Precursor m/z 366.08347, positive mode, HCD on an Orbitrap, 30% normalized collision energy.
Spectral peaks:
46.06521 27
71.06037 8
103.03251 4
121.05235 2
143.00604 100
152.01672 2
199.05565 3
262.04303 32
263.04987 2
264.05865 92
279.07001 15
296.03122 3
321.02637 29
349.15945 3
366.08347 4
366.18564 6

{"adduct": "[M+H]+", "formula": "C17H17ClFN3OS", "smiles": "CCNC(=S)NN=Cc1cccc(OCc2c(F)cccc2Cl)c1"}
